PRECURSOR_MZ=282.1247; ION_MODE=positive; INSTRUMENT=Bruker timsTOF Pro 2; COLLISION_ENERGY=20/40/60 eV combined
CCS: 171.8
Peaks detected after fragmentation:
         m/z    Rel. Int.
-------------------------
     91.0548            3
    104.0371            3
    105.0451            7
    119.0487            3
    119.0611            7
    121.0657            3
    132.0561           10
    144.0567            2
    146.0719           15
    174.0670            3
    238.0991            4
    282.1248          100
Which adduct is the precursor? [M+H]+. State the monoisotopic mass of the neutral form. 281.1164. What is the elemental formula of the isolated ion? C16H16N3O2+. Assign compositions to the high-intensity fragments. 146.0719 C8H8N3+, 132.0561 C7H6N3+, 105.0451 C6H5N2+. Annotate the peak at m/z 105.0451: C6H5N2+. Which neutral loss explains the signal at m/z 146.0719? C8H8O2. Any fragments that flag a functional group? 91.0548 = benzyl/tropylium. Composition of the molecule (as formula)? C16H15N3O2. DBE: 11. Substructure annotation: phenol, aniline nitrogen, nitrile, benzene ring, pyridine, morpholine. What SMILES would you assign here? N#Cc1ccc(N2CCOC(c3cccc(O)c3)C2)cn1. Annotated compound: 5-[2-(3-hydroxyphenyl)morpholin-4-yl]pyridine-2-carbonitrile.
